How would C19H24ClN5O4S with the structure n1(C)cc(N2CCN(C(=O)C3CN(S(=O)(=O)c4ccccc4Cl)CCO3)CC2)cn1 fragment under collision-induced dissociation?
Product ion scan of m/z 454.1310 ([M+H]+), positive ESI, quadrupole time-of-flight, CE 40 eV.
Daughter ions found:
167.1303|999
84.0452|647
260.0156|274
136.0881|206
124.0880|186
454.1325|186
411.0900|168
158.9677|135
165.1145|119
149.0958|116
250.1669|109
251.1747|108
Collision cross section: 194.5
